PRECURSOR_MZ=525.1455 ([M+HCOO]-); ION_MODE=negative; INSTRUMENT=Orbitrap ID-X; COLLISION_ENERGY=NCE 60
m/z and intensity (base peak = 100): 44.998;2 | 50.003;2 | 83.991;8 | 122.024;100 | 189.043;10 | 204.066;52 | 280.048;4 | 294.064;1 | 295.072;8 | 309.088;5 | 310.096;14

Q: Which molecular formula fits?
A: C24H24N4O5S
Q: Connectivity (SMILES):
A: COc1cc(Oc2ccnc3cc(OC)c(OC)cc23)ccc1NC(=O)NC(C)c1nccs1
